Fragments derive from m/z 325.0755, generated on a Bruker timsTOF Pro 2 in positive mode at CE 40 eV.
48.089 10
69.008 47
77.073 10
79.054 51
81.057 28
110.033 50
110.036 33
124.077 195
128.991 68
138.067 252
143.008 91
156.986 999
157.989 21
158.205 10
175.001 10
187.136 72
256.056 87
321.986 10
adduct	[M+H-H2O]+
neutral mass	342.0783
candidate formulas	C15H16ClFN2O4 (+1.5 ppm), C10H20Cl2N6OS (-2.5 ppm), C17H7FN8 (+3.0 ppm), C12H14N4O8 (-6.9 ppm); 101 CHNOPSFCl formulas within 10 ppm
formula	C15H16ClFN2O4
fragments	256.056 C12H12ClFNO2+, 156.986 C7H3ClFO+, 128.991 C6H3ClF+
groups	carboxylic acid, amide, benzene ring, piperidine, aryl fluoride, aryl chloride
smiles	CNC(=O)C1CCC(C(=O)O)N(C(=O)c2cc(Cl)ccc2F)C1
